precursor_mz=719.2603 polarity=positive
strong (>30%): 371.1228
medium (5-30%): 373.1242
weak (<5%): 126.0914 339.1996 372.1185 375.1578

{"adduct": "[2M+Na]+", "formula": "C17H21ClN4O2", "groups": "urea, benzene ring, aryl chloride", "smiles": "CN(C(=O)NCCc1nc(-c2cccc(Cl)c2)no1)C1CCCC1", "instrument": "Bruker timsTOF Pro 2", "collision_energy": "20/40/60 eV combined", "ccs": "243.8"}
